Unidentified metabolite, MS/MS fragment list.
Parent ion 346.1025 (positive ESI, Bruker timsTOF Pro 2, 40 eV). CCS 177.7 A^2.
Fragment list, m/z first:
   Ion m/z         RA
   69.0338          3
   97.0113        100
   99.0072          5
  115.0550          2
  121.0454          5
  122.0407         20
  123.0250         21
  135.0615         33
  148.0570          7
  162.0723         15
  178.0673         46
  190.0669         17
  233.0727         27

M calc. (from [M+H]+): 346.1025 - 1.0073 = 345.0952 Da
Candidate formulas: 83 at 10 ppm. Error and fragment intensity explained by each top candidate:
C17H16FN3O2S +1.4 ppm, 100%
C14H17F2N3O3S -1.9 ppm, 100%
C16H18ClF2NO3 +2.6 ppm, 100%
C14H14F3N3O4 +4.6 ppm, 100%
Fragment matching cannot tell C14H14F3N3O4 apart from C17H16FN3O2S; the correct formula is C17H16FN3O2S (+1.4 ppm, RDBE 11).
Fragment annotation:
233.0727 C12H10FN2O2+, loss of C5H7NS
190.0669 C11H9FNO+, loss of C6H8N2OS
178.0673 C10H9FNO+, loss of C7H8N2OS
162.0723 C10H9FN+, loss of C7H8N2O2S
148.0570 C9H7FN+, loss of C8H10N2O2S
Candidate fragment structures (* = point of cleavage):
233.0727 *C(=O)NCCc1coc(-c2ccc(F)cc2)n1
190.0669 *CCc1coc(-c2ccc(F)cc2)n1
178.0673 *Cc1coc(-c2ccc(F)cc2)n1
We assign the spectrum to 3-{2-[2-(4-fluorophenyl)-1,3-oxazol-4-yl]ethyl}-1-[(thiophen-2-yl)methyl]urea, formula C17H16FN3O2S, SMILES O=C(NCCc1coc(-c2ccc(F)cc2)n1)NCc1cccs1.
